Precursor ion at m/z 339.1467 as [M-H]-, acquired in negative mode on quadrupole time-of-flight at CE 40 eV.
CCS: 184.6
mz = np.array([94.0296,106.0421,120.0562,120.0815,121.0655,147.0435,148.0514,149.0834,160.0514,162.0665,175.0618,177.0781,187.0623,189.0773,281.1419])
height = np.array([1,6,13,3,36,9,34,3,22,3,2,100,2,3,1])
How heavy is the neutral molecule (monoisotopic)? 340.1535
Peak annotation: 177.0781 C8H9N4O-, 160.0514 C8H6N3O-, 149.0834 C7H9N4-, 148.0514 C7H6N3O-, 147.0435 C9H7O2-, 121.0655 C8H9O-, 120.0562 C6H6N3-, 106.0421 C5H4N3-
Which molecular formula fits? C18H20N4O3
Name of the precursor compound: 2-(2-ethylphenoxy)-N-{2-[5-(furan-2-yl)-4H-1,2,4-triazol-3-yl]ethyl}acetamide
Top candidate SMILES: CCc1ccccc1OCC(=O)NCCc1nnc(-c2ccco2)[nH]1
